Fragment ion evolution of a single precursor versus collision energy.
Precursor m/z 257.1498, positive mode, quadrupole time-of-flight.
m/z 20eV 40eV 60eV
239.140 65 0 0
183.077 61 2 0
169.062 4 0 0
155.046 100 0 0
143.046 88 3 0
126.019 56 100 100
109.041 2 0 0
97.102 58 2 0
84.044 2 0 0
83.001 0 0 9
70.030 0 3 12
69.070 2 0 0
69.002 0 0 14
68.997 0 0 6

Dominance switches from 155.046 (C6H7N2O3+) to 126.019 (C5H4NO3+) across the collision energy range.
Question: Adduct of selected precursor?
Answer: [M+H]+
Question: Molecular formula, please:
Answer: C12H20N2O4
Question: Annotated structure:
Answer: COc1cc(C(=O)NCC(O)CC(C)(C)C)on1
